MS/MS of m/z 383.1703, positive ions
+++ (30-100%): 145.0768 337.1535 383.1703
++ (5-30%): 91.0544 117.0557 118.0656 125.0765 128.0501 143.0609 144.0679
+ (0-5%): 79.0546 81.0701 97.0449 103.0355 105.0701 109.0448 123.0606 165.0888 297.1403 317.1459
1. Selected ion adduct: [M+H]+
2. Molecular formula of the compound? C18H21F3N4O2
3. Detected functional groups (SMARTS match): amide, alcohol, benzene ring, trifluoromethyl
4. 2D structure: c1(CO)cn(-c2ccc(NC(=O)CC3CCC(C(F)(F)F)CC3)cc2)nn1
5. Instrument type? Bruker timsTOF Pro 2
6. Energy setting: 20/40/60 eV combined
7. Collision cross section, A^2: 203.8
